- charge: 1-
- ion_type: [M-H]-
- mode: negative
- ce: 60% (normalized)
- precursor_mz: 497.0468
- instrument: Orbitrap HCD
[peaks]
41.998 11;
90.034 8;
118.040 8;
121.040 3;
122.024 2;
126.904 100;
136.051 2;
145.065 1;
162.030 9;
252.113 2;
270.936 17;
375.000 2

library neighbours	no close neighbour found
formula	C22H19IN4O2
precursor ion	C22H18IN4O2-
fragments	270.936 C8H4IN2O-; 162.030 C7H4N3O2-; 126.904 I-; 90.034 C6H4N-; 41.998 CNO-
diagnostic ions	126.904 = iodide; 41.998 = cyanate
smiles	Cc1ccc(C2Nc3ccc(I)cc3C(=O)N2NC(=O)c2ccncc2)c(C)c1
